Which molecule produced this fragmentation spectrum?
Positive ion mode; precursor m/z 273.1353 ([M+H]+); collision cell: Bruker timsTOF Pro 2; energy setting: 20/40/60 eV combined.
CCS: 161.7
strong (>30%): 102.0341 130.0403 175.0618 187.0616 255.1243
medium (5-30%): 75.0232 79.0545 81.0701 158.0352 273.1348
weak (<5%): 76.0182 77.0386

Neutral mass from [M+H]+: 273.1353 - 1.0073 = 272.1280 Da.
Of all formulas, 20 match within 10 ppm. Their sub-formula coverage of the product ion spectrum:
C14H16N4O2 +2.6 ppm, 100%
C12H21N2O3P -3.5 ppm, 80%
C13H21ClN2O2 -4.2 ppm, 74%
C9H17ClN8 +5.7 ppm, 60%
Going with C14H16N4O2 here - most fragments fit it, +2.6 ppm off, RDBE 9.
Observed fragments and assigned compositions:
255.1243 C14H15N4O+, loss of water (H2O)
187.0616 C9H7N4O+, loss of C5H10O
175.0618 C8H7N4O+, loss of C6H10O
158.0352 C8H4N3O+, loss of C6H13NO
130.0403 C7H4N3+, loss of C7H13NO2
For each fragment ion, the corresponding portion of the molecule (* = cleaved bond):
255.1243 *C1CCCC1CNC(=O)c1nnc2ccccc2n1
187.0616 *CNC(=O)c1nnc2ccccc2n1
175.0618 *NC(=O)c1nnc2ccccc2n1
158.0352 *C(=O)c1nnc2ccccc2n1
The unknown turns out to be N-{[(1R,2S)-2-hydroxycyclopentyl]methyl}-1,2,4-benzotriazine-3-carboxamide; its formula is C14H16N4O2 and its SMILES is O=C(NCC1CCCC1O)c1nnc2ccccc2n1.
